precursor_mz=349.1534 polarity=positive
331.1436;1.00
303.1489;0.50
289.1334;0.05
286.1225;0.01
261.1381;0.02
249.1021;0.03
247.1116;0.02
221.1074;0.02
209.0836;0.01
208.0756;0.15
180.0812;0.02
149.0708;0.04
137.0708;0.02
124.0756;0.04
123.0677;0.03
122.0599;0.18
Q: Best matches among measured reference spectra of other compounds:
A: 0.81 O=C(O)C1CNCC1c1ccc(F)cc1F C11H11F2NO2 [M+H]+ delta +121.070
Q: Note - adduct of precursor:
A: [M+H]+
Q: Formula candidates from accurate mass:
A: C21H23ClF2 (+1.4 ppm), C13H27ClF2N2O2S (+3.3 ppm), C21H20N2O3 (-3.6 ppm); 33 CHNOPSFCl formulas within 5 ppm
Q: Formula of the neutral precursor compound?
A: C21H20N2O3
Q: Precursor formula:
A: C21H21N2O3+
Q: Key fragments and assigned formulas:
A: 331.1436 C21H19N2O2+; 303.1489 C20H19N2O+; 289.1334 C19H17N2O+; 208.0756 C14H10NO+; 122.0599 C7H8NO+
Q: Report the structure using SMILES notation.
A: CC(=NNC(=O)C(O)(c1ccccc1)c1ccccc1)c1ccc(C)o1
Q: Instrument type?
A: Orbitrap ID-X
Q: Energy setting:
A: 15% (normalized)
